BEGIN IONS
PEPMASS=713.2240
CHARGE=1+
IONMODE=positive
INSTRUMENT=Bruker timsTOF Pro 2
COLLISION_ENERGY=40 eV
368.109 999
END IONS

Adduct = [2M+Na]+
Formula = C16H18F3NO4
